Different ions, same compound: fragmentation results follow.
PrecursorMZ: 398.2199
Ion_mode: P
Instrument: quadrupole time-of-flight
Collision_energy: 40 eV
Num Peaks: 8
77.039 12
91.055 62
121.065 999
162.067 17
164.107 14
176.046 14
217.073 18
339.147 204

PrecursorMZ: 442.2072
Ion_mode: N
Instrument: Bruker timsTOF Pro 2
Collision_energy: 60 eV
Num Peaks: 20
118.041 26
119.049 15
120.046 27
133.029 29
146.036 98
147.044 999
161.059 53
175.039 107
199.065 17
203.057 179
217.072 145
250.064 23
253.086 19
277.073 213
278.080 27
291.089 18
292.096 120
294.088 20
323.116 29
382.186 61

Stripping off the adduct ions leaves 397.2126 from 398.2199 as [M+H]+, 397.2090 from 442.2072 as [M+HCOO]-.
Formula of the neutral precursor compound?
C21H27N5O3
Exercise: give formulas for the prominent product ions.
from the [M+HCOO]- precursor, 382.186 C20H24N5O3-, 217.072 C10H9N4O2-, 203.057 C9H7N4O2-, 147.044 C9H7O2-, 146.036 C7H4N3O-
In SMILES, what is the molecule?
COc1cccc(CN(CCN(C)C)C(=O)c2cnc3c(cnn3C)c2OC)c1
